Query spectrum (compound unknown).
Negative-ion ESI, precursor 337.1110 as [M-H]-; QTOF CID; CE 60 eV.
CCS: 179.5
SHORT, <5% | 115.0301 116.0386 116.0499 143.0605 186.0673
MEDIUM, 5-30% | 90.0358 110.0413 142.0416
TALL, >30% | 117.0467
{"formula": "C18H15FN4O2", "smiles": "O=C(NC1CCN(c2ccccc2F)C1=O)c1cccc2cn[nH]c12"}
